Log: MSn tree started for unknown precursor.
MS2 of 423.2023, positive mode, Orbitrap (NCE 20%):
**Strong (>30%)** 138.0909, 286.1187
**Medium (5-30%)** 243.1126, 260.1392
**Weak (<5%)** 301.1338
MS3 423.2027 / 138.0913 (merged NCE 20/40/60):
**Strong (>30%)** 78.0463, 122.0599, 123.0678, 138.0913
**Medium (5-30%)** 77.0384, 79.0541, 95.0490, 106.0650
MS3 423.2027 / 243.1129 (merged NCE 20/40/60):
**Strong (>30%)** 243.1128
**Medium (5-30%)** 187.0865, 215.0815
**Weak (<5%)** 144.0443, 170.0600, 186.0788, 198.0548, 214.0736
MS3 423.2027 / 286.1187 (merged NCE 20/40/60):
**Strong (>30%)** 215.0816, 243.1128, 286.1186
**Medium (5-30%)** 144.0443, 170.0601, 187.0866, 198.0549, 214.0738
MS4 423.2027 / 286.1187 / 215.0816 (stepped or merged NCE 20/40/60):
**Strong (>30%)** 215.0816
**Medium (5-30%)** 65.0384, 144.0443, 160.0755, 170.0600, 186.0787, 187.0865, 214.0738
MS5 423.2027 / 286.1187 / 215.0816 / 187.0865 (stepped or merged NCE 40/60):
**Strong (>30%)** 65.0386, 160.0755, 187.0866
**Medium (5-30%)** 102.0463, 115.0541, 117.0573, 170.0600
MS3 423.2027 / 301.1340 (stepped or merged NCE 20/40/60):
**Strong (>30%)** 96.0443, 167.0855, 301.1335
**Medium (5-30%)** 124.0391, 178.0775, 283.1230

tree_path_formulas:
C23H27N4O4+, minus C15H15N3O3 gives C8H12NO+
C23H27N4O4+, minus C9H12N2O2 gives C14H15N2O2+
C23H27N4O4+, minus C8H11NO gives C15H16N3O3+, minus C3H5NO gives C12H11N2O2+, minus CO gives C11H11N2O+
1. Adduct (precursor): [M+H]+
2. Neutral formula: C23H26N4O4
3. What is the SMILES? CCOc1ccc(-c2ccc(=O)n(CCNC(=O)Nc3cc(C)ccc3OC)n2)cc1
